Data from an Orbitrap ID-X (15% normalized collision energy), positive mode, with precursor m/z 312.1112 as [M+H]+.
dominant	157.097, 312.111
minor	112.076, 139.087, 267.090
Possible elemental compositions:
C7H17F4N5O2S (0.0 ppm), C14H18ClN3O3 (+0.8 ppm), C15H13F4N3 (-2.0 ppm), C12H22FNO3S2 (+4.5 ppm), C10H11F2N9O (-4.9 ppm); 19 CHNOPSFCl formulas within 5 ppm
Empirical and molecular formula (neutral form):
C14H18ClN3O3
Neutral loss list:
CH3NO (formamide (or NH3 + CO)) to 267.090
Write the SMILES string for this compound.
NC(=O)C1(O)CCCN(CC(=O)Nc2ccccc2Cl)C1
